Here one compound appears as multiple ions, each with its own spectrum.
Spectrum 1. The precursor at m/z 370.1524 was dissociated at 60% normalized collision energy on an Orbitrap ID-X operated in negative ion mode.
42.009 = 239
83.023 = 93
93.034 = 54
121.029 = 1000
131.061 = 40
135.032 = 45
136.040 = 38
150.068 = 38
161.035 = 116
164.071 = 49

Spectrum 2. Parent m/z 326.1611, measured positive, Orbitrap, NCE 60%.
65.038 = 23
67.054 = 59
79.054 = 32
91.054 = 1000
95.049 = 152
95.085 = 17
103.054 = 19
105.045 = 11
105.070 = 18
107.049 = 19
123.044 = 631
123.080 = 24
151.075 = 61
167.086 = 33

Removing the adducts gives 325.1542 from 370.1524 as [M+HCOO]-, 325.1538 from 326.1611 as [M+H]+.
Formula: C17H19N5O2
Fragments: from the [M+H]+ precursor, 167.086 C13H11+, 151.075 C9H11O2+, 91.054 C7H7+, 79.054 C6H7+
Smiles: CCOc1cccc(CNc2nn[nH]n2)c1OCc1ccccc1
Name: N-[2-(benzyloxy)-3-ethoxybenzyl]-1H-tetrazol-5-amine
